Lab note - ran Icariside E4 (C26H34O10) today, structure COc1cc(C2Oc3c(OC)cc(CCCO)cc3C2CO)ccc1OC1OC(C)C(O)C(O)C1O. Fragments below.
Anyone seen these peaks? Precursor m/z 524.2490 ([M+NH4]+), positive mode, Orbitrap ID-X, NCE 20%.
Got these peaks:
strong (>30%): 331.154
medium (5-30%): 313.143 129.054 85.028 164.092
weak (<5%): 343.154 477.212 137.060 287.128 181.049 367.154 221.117 163.075 147.065 177.091 151.075
